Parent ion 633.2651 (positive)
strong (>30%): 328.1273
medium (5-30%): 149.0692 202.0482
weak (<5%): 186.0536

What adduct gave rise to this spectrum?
[2M+Na]+
Monoisotopic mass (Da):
305.1376
Formula:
C15H19N3O4
Fragment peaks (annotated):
328.1273 C15H19N3NaO4+
SMILES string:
CCCCC(=O)Nc1nonc1-c1ccc(OC)c(OC)c1
Known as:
N-[4-(3,4-dimethoxyphenyl)-1,2,5-oxadiazol-3-yl]pentanamide
Instrument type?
Bruker timsTOF Pro 2
Which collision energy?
40 eV
Collision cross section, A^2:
267.4
